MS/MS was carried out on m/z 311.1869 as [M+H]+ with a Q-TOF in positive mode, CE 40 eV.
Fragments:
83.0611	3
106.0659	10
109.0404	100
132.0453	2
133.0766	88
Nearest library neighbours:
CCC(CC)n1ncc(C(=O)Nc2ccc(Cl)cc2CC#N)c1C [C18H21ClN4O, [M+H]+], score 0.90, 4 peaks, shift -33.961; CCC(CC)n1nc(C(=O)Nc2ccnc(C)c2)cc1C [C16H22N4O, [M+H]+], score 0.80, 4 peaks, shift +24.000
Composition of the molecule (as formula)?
C18H22N4O
Give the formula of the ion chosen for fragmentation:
C18H23N4O+
Contained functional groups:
amide, nitrile, benzene ring, pyrazole
SMILES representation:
CCC(CC)n1ncc(C(=O)Nc2ccccc2CC#N)c1C
